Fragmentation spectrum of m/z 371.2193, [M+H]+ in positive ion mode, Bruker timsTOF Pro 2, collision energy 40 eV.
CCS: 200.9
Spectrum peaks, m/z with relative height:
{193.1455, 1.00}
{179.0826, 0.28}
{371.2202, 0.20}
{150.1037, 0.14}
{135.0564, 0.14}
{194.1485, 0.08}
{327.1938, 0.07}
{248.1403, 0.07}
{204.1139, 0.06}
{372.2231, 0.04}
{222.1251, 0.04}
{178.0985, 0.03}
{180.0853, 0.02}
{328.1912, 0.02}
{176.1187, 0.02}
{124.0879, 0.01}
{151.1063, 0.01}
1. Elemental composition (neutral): C19H26N6O2
2. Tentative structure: Cc1cc(N2CCN(C(=O)c3n[nH]c4c3CC(C)OC4C)CC2)nc(C)n1
